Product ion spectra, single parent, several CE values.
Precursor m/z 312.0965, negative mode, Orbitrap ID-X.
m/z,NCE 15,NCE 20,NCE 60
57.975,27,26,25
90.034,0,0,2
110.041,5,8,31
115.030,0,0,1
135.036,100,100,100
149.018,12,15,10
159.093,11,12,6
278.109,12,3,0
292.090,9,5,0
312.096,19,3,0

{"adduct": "[M-H]-", "fragments": "159.093 C10H11N2-, 149.018 C7H5N2S-, 110.041 C6H5FN-, 57.975 CNS-", "formula": "C17H16FN3S", "smiles": "c1ccc2c(CCNC(=S)Nc3ccccc3F)c[nH]c2c1"}
